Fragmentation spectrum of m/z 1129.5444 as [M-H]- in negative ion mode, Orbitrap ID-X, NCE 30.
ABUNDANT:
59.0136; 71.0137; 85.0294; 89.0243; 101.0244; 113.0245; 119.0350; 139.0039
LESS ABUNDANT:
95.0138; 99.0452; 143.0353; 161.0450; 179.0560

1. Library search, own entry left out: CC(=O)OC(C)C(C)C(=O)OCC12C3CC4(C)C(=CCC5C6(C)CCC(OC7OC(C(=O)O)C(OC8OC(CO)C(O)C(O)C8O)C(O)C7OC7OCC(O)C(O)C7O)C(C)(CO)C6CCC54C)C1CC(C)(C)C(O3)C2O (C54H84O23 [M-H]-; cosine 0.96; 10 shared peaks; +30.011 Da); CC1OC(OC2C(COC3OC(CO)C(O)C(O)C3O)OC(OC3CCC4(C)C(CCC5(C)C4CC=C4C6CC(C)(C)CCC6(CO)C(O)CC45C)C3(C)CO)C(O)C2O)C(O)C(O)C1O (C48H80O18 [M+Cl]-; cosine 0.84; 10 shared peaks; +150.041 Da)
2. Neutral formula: C55H86O24
3. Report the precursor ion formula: C55H85O24-
4. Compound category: Prenol lipids / Terpene glycosides
5. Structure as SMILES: CC=C(C)C(=O)OC1C(O)C2(COC(C)=O)C(O)CC3(C)C(=CCC4C5(C)CCC(OC6OC(C(=O)O)C(OC7OC(CO)C(O)C(O)C7O)C(O)C6OC6OC(CO)C(O)C(O)C6O)C(C)(CO)C5CCC43C)C2CC1(C)C
